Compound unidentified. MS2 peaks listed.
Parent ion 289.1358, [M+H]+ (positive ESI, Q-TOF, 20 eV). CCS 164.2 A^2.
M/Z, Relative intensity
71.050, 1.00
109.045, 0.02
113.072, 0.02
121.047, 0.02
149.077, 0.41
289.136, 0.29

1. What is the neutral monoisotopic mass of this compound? 288.1274
2. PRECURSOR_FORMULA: C16H18FN2O2+
3. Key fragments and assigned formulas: 149.077 C10H10F+, 71.050 C4H7O+
4. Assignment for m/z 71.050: C4H7O+
5. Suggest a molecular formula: C16H17FN2O2
6. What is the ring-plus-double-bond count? 9
7. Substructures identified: benzene ring; aryl fluoride
8. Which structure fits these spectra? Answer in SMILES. Fc1cccc(C2(c3nc(C4CCCO4)no3)CCC2)c1
9. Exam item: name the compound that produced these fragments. 5-[1-(3-fluorophenyl)cyclobutyl]-3-(oxolan-2-yl)-1,2,4-oxadiazole
